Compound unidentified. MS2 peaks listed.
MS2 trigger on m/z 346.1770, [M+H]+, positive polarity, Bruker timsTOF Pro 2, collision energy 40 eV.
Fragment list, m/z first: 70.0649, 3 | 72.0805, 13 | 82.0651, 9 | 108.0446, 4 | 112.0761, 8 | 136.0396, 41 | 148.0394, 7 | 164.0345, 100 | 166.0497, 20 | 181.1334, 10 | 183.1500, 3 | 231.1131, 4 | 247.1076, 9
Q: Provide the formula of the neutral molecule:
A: C18H23N3O4
Q: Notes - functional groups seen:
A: carboxylic acid, amide, pyridine, piperidine, pyrrolidine
Q: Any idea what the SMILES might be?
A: Cc1ncc(C(=O)O)cc1C(=O)N1CCC(C(=O)N2CCCC2)CC1
Q: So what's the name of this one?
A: 6-methyl-5-[4-(pyrrolidine-1-carbonyl)piperidine-1-carbonyl]pyridine-3-carboxylic acid
